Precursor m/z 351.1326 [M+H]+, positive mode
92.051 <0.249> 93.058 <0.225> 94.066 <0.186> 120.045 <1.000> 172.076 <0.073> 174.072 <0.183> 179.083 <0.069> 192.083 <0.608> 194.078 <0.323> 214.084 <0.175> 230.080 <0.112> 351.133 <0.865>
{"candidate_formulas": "C9H20F2N4O8 (+1.2 ppm), C18H17F3N2O2 (+3.2 ppm), C11H25Cl2FN4O3 (-9.9 ppm); 88 CHNOPSFCl formulas within 10 ppm", "formula": "C18H17F3N2O2", "fragments": "230.080 C11H11F3NO+; 214.084 C11H11F3N+; 179.083 C9H11N2O2+", "groups": "amide, alcohol, benzene ring, pyridine, pyrrolidine, trifluoromethyl", "smiles": "c1cncc(CC(=O)N2CC(O)CC2c2ccccc2C(F)(F)F)c1", "instrument": "Bruker timsTOF Pro 2", "collision_energy": "40 eV", "ccs": "179.9"}
